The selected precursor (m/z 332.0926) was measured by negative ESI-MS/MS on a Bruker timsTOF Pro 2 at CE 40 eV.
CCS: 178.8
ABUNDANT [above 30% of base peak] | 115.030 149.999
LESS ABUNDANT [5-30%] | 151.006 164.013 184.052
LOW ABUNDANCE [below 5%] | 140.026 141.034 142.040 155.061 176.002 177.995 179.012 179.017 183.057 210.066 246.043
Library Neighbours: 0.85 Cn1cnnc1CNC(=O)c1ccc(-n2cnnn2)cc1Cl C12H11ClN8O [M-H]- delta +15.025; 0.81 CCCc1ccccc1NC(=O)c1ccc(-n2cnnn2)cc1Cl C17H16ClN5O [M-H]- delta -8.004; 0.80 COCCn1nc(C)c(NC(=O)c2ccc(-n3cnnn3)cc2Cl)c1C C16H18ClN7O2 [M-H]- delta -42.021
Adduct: [M-H]-
Neutral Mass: 333.0993
Candidate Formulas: C15H16ClN5O2 (+1.9 ppm), C21H16FNS (+3.4 ppm), C13H17F6NS (+3.9 ppm); 73 CHNOPSFCl formulas within 10 ppm
Formula: C15H16ClN5O2
Fragments: 179.012 C7H4ClN4-
Smiles: CC1(C)OCC2CC21NC(=O)c1ccc(-n2cnnn2)cc1Cl
